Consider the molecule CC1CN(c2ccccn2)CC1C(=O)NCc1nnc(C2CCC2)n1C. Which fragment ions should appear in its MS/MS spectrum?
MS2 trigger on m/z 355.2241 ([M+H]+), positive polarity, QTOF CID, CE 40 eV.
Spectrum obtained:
107.061 2 C6H7N2+
122.072 6 C6H8N3+
150.103 12 C8H12N3+
161.108 18 C10H13N2+
167.130 9 C8H15N4+
171.092 18 C11H11N2+
174.079 4
189.103 100 C11H13N2O+
